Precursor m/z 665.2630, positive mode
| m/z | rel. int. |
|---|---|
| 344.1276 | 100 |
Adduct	[2M+Na]+
Neutral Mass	321.1376
Formula	C17H20FNO4
Instrument	Bruker timsTOF Pro 2
Collision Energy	20/40/60 eV combined
Ccs	241.3
